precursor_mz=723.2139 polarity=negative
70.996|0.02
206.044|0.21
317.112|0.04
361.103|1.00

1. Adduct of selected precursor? [2M-H]-
2. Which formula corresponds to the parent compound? C18H19FN2O3S
3. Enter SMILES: Cc1nc(Cc2ccc(F)cc2)sc1C(=O)N1CCC(C)(C(=O)O)C1
4. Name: 1-{2-[(4-fluorophenyl)methyl]-4-methyl-1,3-thiazole-5-carbonyl}-3-methylpyrrolidine-3-carboxylic acid
5. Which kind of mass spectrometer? Bruker timsTOF Pro 2
6. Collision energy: stepped 20/40/60 eV
7. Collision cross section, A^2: 256.8
